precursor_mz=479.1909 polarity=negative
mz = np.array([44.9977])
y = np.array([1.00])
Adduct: [M+HCOO]-
Candidate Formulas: C22H33F3OS2 (+0.5 ppm), C22H25F3N4O2 (-0.6 ppm), C17H31FN6O2S2 (-1.6 ppm), C11H31ClN10O4S (-2.8 ppm); 81 CHNOPSFCl formulas within 5 ppm
Formula: C22H25F3N4O2
Precursor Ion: C23H26F3N4O4-
Rdbe: 11
Smiles: FC(F)(F)c1ccc(N2CC3CCN(C(=O)NCCc4ccc(OC)cc4)C3C2)nc1
Instrument: Orbitrap ID-X
Collision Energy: NCE 15%
